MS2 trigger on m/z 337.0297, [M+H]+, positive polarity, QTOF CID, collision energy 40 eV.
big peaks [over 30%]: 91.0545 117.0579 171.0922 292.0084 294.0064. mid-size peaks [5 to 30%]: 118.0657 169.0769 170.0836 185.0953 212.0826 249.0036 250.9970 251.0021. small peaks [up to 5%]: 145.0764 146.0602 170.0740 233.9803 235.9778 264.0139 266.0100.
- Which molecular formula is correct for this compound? C13H13BrN4O2
- Structure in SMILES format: CC(Nc1cccc(Oc2ncc(Br)cn2)c1)C(N)=O
